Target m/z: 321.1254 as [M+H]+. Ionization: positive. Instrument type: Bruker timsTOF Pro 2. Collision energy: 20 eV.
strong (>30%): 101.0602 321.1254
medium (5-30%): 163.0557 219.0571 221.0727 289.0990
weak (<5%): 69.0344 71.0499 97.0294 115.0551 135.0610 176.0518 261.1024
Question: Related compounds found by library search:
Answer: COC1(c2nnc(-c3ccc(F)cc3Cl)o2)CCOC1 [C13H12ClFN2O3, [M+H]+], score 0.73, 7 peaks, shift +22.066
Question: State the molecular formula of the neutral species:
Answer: C16H17FN2O4
Question: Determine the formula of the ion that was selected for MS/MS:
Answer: C16H18FN2O4+
Question: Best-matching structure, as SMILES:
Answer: COC1(c2nnc(C3(Oc4ccccc4F)CC3)o2)CCOC1
